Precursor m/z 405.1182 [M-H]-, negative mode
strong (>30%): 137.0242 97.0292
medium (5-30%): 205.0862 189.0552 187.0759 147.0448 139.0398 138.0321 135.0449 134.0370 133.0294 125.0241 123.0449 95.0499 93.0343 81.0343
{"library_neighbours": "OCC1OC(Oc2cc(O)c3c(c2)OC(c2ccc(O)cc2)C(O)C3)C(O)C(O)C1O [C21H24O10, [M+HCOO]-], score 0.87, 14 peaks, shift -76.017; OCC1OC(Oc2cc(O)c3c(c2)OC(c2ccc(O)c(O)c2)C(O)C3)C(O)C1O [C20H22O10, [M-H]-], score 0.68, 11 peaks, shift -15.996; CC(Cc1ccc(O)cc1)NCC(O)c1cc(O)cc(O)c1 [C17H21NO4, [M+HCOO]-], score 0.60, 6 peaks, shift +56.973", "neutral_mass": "406.1264", "candidate_formulas": "C19H17F3N4O3 (+0.5 ppm), C15H29Cl2FN2O3S (-1.3 ppm), C20H22O9 (-2.2 ppm), C16H24ClF5N2S (-3.5 ppm); 92 CHNOPSFCl formulas within 5 ppm", "formula": "C20H22O9", "class": "Phenylpropanoids and polyketides > Flavonoids > Flavonoid glycosides", "name": "3,5-Dihydroxy-2-(4-hydroxyphenyl)-3,4-dihydro-2H-chromen-7-yl pentofuranoside", "smiles": "OCC1OC(Oc2cc(O)c3c(c2)OC(c2ccc(O)cc2)C(O)C3)C(O)C1O", "instrument": "Orbitrap ID-X", "collision_energy": "NCE 60"}
